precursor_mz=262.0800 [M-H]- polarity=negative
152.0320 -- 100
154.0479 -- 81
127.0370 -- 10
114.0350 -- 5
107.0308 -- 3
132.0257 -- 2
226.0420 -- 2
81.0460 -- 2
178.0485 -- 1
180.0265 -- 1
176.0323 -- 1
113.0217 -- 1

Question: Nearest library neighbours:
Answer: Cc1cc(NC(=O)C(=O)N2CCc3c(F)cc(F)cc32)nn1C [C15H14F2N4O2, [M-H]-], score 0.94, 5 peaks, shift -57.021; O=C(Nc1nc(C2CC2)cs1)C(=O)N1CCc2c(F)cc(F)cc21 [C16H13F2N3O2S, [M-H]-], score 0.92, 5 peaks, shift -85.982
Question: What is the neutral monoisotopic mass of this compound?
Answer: 263.0870
Question: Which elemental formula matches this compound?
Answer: C13H11F2N3O
Question: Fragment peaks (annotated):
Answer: 154.0479 C8H6F2N-; 152.0320 C8H4F2N-; 127.0370 C7H5F2-
Question: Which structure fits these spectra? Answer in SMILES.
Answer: Cc1cc(C(=O)N2CCc3c(F)cc(F)cc32)[nH]n1
Question: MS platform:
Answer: Bruker timsTOF Pro 2
Question: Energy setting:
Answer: 40 eV
Question: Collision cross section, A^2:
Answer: 155.8
